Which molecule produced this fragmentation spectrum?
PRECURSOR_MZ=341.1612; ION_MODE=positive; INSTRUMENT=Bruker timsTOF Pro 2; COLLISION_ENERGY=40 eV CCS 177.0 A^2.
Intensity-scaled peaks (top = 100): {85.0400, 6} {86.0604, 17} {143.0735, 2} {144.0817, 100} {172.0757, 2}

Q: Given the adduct [M+H]+, what is the neutral mass? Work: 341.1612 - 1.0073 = 340.1539 Da.
Formula: C18H20N4O3, +1.1 ppm, RDBE 11 (one of 51 candidates at 10 ppm).
Annotated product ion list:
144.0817 C10H10N+, loss of C8H11N3O3
86.0604 C4H8NO+, loss of C14H13N3O2
85.0400 C3H5N2O+, loss of C15H16N2O2
Fragments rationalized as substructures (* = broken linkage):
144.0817 *Cc1c[nH]c2c(C)cccc12
86.0604 *C1COCCN1*
85.0400 *c1nnc(C)o1
All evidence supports C18H20N4O3 with the connectivity c1[nH]c2c(C)cccc2c1CC(=O)N1CCOCC1c1nnc(C)o1.
